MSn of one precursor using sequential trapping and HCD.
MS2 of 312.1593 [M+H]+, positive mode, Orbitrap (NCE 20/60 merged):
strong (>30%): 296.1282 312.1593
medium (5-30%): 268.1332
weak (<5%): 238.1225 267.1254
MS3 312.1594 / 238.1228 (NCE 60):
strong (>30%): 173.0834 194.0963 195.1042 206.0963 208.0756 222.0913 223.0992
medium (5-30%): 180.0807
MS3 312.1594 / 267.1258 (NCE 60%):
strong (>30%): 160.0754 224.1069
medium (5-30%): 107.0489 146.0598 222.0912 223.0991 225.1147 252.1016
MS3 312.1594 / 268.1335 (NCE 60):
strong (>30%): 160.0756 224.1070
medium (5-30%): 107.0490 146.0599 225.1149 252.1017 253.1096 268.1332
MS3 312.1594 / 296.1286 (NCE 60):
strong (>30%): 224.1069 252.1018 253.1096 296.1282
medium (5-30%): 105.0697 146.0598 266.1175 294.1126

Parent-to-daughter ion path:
C19H22NO3+, minus C3H6O2 gives C16H16NO+
C19H22NO3+, minus C2H5O gives C17H17NO2+
C19H22NO3+, minus C2H4O gives C17H18NO2+
C19H22NO3+, minus CH4 gives C18H18NO3+
Formula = C19H21NO3
Smiles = COc1ccc2c(c1)CCN=C2Cc1ccc(OC)c(OC)c1
